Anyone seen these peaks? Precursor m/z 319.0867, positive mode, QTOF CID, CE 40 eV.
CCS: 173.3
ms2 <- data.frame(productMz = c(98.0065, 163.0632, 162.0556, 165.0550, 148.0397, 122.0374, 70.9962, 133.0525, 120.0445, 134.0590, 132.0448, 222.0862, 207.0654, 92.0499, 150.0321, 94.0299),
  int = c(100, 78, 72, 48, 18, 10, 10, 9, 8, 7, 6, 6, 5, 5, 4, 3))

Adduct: [M+H]+
Candidate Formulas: C14H14N4O3S (+2.4 ppm), C11H12F6N2O2 (-2.7 ppm), C11H15F5N2OS (-9.8 ppm); 76 CHNOPSFCl formulas within 10 ppm
Formula: C14H14N4O3S
Fragments: 222.0862 C10H12N3O3+; 98.0065 C4H4NS+
Smiles: COc1cccc(-c2nnc(NCc3cscn3)o2)c1OC
